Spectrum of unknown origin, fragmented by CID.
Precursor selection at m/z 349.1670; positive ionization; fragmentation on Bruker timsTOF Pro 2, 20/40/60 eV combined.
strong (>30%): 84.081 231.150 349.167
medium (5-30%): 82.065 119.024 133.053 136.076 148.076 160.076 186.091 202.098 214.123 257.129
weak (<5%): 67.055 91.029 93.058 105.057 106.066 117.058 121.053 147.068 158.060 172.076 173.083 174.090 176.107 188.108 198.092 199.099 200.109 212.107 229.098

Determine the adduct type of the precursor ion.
[M+H]+
Exact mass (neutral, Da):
348.1586
Precursor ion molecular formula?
C20H21N4O2+
Fragment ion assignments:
257.129 C15H17N2O2+; 231.150 C14H19N2O+; 214.123 C14H16NO+; 202.098 C11H12N3O+; 160.076 C10H10NO+; 148.076 C9H10NO+; 119.024 C6H3N2O+; 84.081 C5H10N+
Q: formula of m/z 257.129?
C15H17N2O2+
For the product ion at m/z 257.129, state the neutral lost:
C5H4N2
Is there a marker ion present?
84.081 = tetrahydropyridinium (piperidine type)
Molecular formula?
C20H20N4O2
Double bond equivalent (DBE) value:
13
Substructures:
amide; methoxy; nitrile; benzene ring; indole; piperidine
Best-matching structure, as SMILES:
COc1ccc2[nH]cc(C3CCN(C(=O)c4cc(C#N)c[nH]4)CC3)c2c1
